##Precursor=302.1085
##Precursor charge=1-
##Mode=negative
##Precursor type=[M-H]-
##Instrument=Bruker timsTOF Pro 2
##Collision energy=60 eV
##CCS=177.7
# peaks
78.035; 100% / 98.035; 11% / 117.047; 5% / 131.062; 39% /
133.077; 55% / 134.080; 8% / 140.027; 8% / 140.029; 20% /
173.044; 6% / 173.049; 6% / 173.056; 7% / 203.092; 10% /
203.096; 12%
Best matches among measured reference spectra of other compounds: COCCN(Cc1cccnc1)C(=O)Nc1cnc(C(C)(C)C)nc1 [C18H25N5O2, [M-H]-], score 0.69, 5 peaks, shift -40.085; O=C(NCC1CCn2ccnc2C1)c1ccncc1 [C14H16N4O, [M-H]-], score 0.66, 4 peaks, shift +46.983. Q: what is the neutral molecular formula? C14H17N5OS. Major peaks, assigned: 140.029 C5H6N3S-; 133.077 C8H9N2-; 131.062 C8H7N2-; 117.047 C7H5N2-; 78.035 C5H4N-. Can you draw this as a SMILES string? N(C)(C(=O)Nc1nc(C2CC2)ns1)C(C)c1cccnc1.
